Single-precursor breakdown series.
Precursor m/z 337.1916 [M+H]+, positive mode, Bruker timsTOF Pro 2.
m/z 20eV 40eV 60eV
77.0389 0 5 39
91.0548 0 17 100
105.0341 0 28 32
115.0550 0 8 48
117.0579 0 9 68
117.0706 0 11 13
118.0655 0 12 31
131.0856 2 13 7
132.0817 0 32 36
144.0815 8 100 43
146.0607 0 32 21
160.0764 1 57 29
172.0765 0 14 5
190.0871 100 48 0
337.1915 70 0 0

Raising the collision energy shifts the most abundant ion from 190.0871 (C11H12NO2+) to 91.0548 (C7H7+).
fragments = 190.0871 C11H12NO2+; 172.0765 C11H10NO+; 160.0764 C10H10NO+; 146.0607 C9H8NO+; 144.0815 C10H10N+; 132.0817 C9H10N+; 131.0856 C10H11+; 118.0655 C8H8N+
formula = C21H24N2O2
smiles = O=C(NCC1CC1c1ccccc1)c1ccccc1N1CCOCC1
name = 2-(morpholin-4-yl)-N-[(2-phenylcyclopropyl)methyl]benzamide
